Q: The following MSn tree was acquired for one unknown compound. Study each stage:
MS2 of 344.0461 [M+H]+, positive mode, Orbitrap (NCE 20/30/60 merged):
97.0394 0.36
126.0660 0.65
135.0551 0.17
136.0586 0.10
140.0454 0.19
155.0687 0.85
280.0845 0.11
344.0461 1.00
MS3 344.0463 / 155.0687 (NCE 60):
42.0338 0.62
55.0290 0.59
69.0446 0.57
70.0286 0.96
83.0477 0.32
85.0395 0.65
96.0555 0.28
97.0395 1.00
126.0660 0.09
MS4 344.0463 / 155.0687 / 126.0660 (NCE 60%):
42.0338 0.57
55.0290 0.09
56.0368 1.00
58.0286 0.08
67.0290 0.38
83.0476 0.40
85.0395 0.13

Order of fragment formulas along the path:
C13H15ClN3O4S+, minus C7H6ClO2S gives C6H9N3O2+, minus CHO gives C5H8N3O+
1. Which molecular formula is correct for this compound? C13H14ClN3O4S
2. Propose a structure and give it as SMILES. COc1ncc(NS(=O)(=O)Cc2cccc(Cl)c2)c(OC)n1
